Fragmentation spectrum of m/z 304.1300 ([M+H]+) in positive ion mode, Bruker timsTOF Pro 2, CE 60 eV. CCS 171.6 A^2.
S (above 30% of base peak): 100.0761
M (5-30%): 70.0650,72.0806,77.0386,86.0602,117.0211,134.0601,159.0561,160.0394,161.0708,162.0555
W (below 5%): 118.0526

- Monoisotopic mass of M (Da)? 303.1219
- Annotate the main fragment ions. 161.0708 C9H9N2O+, 160.0394 C9H6NO2+, 159.0561 C9H7N2O+, 100.0761 C5H10NO+, 70.0650 C4H8N+
- m/z 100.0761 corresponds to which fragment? C5H10NO+
- Which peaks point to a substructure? 100.0761 = methylene-morpholinium; 77.0386 = phenyl
- Formula: C15H17N3O4
- Rings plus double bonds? 9
- Moieties: amide, methoxy, benzene ring, morpholine, pyrimidine
- What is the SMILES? c12ccc(OC)cc1ncn(CC(=O)N1CCOCC1)c2=O
